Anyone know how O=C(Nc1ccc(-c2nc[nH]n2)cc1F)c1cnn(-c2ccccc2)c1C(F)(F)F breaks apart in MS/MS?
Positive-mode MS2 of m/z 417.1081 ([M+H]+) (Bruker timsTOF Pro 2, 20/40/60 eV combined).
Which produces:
417.1093 100 C19H13F4N6O+
239.0435 29 C11H6F3N2O+
180.0582 12
219.0372 12 C11H5F2N2O+
377.0963 11 C19H11F2N6O+
357.0903 9 C19H10FN6O+
179.0735 8
397.1025 4 C19H12F3N6O+
191.0421 4
200.0389 4
134.0406 4
153.0462 3
